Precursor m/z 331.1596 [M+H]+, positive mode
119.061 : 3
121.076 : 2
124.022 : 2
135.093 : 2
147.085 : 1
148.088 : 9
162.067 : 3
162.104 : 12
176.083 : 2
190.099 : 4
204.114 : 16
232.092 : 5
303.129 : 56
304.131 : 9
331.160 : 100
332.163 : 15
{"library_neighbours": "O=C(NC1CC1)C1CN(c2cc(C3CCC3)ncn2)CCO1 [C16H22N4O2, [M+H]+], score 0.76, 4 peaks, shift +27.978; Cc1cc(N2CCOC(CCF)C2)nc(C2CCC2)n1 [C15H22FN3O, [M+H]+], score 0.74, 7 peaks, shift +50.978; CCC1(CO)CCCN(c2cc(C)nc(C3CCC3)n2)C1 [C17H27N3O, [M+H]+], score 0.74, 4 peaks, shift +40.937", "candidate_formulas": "C9H24ClFN8S (+1.8 ppm), C14H20F6N2 (-2.3 ppm), C15H27N2O2PS (-2.3 ppm), C17H22N4OS (+2.7 ppm), C11H27ClN4O3S (+9.3 ppm); 46 CHNOPSFCl formulas within 10 ppm", "formula": "C17H22N4OS", "smiles": "Cc1cc(N2CCOC(c3nc(C)cs3)C2)nc(C2CCC2)n1", "instrument": "Bruker timsTOF Pro 2", "collision_energy": "stepped 20/40/60 eV", "ccs": "179.0"}
